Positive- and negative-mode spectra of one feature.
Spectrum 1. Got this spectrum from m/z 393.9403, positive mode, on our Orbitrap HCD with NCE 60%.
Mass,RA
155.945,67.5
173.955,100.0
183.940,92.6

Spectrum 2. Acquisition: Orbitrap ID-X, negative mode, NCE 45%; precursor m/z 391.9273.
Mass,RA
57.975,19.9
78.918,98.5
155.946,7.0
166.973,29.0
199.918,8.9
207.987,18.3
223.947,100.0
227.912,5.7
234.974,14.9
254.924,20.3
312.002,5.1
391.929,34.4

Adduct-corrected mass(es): 392.9330 from 393.9403 as [M+H]+; 392.9346 from 391.9273 as [M-H]-.
formula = C15H9BrClN3OS
fragments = from the [M-H]- precursor, 312.002 C15H7ClN3OS-, 234.974 C10H4ClN2OS-, 155.946 C5H3BrN-
smiles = O=C(Nc1nc(-c2ccc(Cl)cc2)cs1)c1cncc(Br)c1
